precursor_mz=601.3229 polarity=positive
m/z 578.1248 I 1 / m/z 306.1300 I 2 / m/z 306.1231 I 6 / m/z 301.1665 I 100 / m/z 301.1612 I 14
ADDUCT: [2M+H]+
FORMULA: C16H20N4O2
PRECURSOR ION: C32H41N8O4+
FRAGMENTS: 301.1665 C16H21N4O2+
INSTRUMENT: Bruker timsTOF Pro 2
COLLISION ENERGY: 20 eV
CCS: 233.1
